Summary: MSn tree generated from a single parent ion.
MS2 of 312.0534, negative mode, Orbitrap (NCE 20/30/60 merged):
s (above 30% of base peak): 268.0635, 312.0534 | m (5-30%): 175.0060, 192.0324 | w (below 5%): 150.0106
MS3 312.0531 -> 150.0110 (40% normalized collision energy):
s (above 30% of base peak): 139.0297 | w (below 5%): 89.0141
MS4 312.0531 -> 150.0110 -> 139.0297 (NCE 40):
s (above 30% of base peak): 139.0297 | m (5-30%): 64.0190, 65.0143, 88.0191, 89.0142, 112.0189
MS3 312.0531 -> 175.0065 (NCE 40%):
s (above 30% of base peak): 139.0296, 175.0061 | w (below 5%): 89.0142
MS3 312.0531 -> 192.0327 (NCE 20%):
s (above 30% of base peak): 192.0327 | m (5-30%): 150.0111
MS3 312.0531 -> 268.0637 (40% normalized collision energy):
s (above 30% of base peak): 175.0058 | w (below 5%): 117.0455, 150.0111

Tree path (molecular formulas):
C16H11ClN3O2- -(C7H7NO2)-> C9H4ClN2-
C16H11ClN3O2- -(C7H4O2)-> C9H7ClN3-
C16H11ClN3O2- -(CO2)-> C15H11ClN3-
adduct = [M-H]-
formula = C16H12ClN3O2
class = Azoles / Pyrazoles
smiles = C(=O)(O)c1ccc(-n2ncc(-c3ccc(Cl)cc3)c2N)cc1
